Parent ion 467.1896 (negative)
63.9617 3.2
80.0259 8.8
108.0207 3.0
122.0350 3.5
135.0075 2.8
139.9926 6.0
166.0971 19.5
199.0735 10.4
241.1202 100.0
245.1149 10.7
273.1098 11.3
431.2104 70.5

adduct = [M+Cl]-
candidate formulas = C17H36O12 (-1.1 ppm), C19H39ClFO5P (-1.3 ppm), C22H32N4O3S (+1.6 ppm), C17H32F4N4O2S (+4.6 ppm), C21H35Cl2FN4 (-4.8 ppm); 66 CHNOPSFCl formulas within 5 ppm
formula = C22H32N4O3S
neutral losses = ClH (hydrogen chloride) to 431.2104
smiles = CCN(C1CCCCC1)S(=O)(=O)c1ccc(C(=O)Nc2cc(C)nn2C(C)C)cc1
instrument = Orbitrap ID-X
collision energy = NCE 15/20/60 merged
